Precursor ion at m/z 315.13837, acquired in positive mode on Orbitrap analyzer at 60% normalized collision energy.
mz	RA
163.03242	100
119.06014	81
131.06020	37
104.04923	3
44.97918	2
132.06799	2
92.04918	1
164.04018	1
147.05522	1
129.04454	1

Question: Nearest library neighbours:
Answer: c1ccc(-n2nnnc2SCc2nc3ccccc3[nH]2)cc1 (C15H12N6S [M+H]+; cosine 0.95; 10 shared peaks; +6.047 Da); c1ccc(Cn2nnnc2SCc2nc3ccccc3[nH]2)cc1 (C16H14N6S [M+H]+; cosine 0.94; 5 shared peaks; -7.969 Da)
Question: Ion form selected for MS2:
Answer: [M+H]+
Question: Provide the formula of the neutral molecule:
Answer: C15H18N6S
Question: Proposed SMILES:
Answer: c1ccc2[nH]c(CSc3nnnn3C3CCCCC3)nc2c1
